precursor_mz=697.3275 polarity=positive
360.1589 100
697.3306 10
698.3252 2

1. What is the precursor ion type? [2M+Na]+
2. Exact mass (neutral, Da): 337.1689
3. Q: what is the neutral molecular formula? C18H24FNO4
4. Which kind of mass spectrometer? Bruker timsTOF Pro 2
5. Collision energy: 20 eV
6. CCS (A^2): 259.6
